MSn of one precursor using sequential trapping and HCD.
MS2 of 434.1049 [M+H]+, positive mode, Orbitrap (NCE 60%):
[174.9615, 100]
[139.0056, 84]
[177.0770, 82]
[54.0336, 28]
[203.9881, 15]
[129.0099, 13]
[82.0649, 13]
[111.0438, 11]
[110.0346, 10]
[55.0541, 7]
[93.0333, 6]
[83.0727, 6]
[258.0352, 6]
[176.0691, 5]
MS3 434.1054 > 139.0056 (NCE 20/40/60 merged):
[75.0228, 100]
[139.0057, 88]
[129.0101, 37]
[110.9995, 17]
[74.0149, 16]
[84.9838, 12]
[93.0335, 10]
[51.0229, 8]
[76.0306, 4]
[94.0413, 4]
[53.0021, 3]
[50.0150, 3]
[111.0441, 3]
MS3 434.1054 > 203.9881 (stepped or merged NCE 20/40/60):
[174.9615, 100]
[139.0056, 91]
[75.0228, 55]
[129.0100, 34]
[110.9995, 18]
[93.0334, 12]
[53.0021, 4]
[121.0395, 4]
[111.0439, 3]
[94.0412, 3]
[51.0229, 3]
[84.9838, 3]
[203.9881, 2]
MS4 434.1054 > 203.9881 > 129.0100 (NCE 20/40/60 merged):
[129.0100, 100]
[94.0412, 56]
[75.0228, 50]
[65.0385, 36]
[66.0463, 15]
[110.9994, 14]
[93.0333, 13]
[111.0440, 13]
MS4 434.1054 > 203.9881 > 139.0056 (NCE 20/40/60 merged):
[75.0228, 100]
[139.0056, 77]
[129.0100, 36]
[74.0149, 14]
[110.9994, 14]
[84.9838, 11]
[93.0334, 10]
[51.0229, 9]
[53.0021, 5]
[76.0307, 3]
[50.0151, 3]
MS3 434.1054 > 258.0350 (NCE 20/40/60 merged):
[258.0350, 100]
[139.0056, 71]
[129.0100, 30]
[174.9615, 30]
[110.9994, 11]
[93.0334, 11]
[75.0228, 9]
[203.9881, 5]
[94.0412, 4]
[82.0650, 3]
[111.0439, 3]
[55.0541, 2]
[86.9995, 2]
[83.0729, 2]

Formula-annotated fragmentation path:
C19H21ClN5O3S+ -(C12H14N4O)-> C7H7ClNO2S+
C19H21ClN5O3S+ -(C8H8N4O)-> C11H13ClNO2S+
Q: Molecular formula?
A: C19H20ClN5O3S
Q: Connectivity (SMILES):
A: c1ccc(Cl)c(S(=O)(=O)N2CCC(COc3ccc4nnc(C5CC5)n4n3)C2)c1
